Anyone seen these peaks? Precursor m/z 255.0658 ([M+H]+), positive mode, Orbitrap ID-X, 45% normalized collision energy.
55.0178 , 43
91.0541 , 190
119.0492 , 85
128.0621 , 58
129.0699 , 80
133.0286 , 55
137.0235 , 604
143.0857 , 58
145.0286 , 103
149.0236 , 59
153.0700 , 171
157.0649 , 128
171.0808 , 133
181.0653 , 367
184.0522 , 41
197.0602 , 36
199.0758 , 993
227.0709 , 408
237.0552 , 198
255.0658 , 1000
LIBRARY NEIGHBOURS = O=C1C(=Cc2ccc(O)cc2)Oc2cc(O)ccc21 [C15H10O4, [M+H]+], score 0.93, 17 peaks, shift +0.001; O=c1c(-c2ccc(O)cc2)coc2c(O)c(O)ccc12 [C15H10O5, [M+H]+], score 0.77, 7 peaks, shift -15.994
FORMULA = C15H10O4
PRECURSOR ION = C15H11O4+
NP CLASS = Shikimates and Phenylpropanoids; Isoflavonoids; Isoflavones
SMILES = c1cc(-c2coc3cc(O)ccc3c2=O)ccc1O
NAME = daidzein
MAIN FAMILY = Fabaceae
